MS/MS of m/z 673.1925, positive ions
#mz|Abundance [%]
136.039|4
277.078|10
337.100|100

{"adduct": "[2M+H]+", "formula": "C16H14F2N2O4", "fragments": "337.100 C16H15F2N2O4+; 136.039 C7H6NO2+", "smiles": "COC(=O)C(NC(=O)c1ccn(C)c(=O)c1)c1cc(F)ccc1F", "name": "methyl 2-(2,5-difluorophenyl)-2-[(1-methyl-2-oxo-1,2-dihydropyridin-4-yl)formamido]acetate", "instrument": "Bruker timsTOF Pro 2", "collision_energy": "40 eV", "ccs": "243.9"}
